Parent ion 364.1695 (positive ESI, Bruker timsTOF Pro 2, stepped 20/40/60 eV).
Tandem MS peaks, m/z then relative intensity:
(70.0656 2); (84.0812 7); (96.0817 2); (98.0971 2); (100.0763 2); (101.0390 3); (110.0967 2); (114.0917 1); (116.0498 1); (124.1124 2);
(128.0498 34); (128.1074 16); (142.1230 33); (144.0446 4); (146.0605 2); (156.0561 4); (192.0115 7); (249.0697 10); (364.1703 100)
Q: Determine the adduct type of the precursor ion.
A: [M+H]+
Q: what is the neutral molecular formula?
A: C18H25N3O3S
Q: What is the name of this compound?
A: N-{2-[(2R,6S)-2,6-dimethylmorpholin-4-yl]ethyl}-N-methylisoquinoline-5-sulfonamide
Q: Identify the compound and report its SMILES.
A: CC1CN(CCN(C)S(=O)(=O)c2cccc3cnccc23)CC(C)O1
